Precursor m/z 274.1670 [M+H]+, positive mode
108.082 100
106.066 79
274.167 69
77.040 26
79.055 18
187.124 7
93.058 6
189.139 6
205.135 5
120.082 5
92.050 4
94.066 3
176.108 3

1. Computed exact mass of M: 273.1590
2. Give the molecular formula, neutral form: C14H19N5O
3. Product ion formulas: 205.135 C12H17N2O+, 189.139 C12H17N2+, 187.124 C12H15N2+, 120.082 C8H10N+, 108.082 C7H10N+, 106.066 C7H8N+, 93.058 C6H7N+, 77.040 C6H5+
4. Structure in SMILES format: Cc1cncc(CN2CCC(O)(Cn3ccnn3)C2)c1
5. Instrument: Bruker timsTOF Pro 2
6. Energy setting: stepped 20/40/60 eV
7. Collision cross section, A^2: 159.0
